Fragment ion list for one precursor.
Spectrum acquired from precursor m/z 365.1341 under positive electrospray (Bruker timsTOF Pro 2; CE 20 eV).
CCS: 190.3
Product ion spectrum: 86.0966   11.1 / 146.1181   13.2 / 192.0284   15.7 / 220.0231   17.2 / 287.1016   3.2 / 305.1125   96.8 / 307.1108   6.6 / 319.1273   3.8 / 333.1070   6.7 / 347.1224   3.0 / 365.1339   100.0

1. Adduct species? [M+H]+
2. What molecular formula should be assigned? C18H21FN2O3S
3. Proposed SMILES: COC(=O)C(CC(C)C)NC(=O)Cc1csc(-c2ccc(F)cc2)n1
4. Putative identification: methyl 2-{2-[2-(4-fluorophenyl)-1,3-thiazol-4-yl]acetamido}-4-methylpentanoate
